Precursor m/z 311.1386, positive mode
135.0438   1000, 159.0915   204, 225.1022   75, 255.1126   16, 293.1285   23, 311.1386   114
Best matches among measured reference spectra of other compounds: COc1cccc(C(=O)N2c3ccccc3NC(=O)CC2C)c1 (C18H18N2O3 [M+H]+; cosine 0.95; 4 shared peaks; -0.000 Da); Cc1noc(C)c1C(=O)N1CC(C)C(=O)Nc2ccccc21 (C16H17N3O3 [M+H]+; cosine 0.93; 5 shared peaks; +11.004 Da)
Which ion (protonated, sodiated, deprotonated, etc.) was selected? [M+H]+
What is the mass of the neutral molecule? 310.1317
Deduce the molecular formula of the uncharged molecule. C18H18N2O3
Assign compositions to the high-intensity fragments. 225.1022 C14H13N2O+, 159.0915 C10H11N2+, 135.0438 C8H7O2+
Fingerprint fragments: 135.0438 = methylenedioxybenzyl or methoxybenzoyl
Best-matching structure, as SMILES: COc1cccc(C(=O)N2CC(C)C(=O)Nc3ccccc32)c1
Which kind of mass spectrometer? Orbitrap ID-X
CE: NCE 15
